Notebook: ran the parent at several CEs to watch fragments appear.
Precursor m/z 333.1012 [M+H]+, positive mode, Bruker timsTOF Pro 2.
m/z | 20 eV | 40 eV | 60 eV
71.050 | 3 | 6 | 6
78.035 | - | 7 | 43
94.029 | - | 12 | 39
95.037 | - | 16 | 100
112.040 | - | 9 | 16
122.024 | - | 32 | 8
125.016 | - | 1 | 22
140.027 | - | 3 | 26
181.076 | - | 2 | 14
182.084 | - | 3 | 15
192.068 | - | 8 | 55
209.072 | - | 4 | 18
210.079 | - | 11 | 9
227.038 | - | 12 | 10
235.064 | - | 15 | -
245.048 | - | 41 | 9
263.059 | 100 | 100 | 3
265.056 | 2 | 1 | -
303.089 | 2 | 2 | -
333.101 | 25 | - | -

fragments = 263.059 C13H12ClN2O2+; 245.048 C13H10ClN2O+; 235.064 C12H12ClN2O+; 227.038 C13H8ClN2+; 210.079 C13H10N2O+; 209.072 C13H9N2O+; 192.068 C13H8N2+; 182.084 C12H10N2+
formula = C17H17ClN2O3
smiles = Cc1ccc(Cl)cc1NC(=O)c1ccnc(OC2CCOC2)c1
